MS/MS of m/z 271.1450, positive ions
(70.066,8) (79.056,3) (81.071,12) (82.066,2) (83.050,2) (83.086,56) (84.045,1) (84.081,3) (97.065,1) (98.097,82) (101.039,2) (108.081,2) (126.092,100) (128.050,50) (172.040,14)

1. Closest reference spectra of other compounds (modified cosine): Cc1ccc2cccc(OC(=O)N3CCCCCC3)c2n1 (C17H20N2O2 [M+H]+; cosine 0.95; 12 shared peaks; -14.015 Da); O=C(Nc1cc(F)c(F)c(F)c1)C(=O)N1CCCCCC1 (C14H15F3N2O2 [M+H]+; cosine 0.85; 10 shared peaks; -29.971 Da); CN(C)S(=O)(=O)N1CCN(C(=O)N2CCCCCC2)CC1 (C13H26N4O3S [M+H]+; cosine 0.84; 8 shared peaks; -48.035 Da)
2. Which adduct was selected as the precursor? [M+H]+
3. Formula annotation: C16H18N2O2
4. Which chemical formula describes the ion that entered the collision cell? C16H19N2O2+
5. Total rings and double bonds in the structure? 9
6. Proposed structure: O=C(Oc1cccc2cccnc12)N1CCCCCC1
7. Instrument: Bruker timsTOF Pro 2
8. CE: 40 eV
9. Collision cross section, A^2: 161.1
